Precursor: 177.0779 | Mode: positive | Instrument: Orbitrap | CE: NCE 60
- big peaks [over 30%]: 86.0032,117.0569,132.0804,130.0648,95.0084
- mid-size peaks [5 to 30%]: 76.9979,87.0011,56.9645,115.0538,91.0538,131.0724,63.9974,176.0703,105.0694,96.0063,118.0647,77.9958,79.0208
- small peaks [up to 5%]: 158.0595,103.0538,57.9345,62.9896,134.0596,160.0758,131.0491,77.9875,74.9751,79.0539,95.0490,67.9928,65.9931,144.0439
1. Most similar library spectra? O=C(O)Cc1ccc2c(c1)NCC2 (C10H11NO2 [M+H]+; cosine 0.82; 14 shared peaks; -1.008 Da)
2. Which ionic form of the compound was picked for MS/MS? [M]+
3. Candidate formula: C10H11NO2
4. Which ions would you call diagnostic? 91.0538 = benzyl/tropylium
5. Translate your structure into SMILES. O=C(O)c1ccc2c(c1)CCCN2
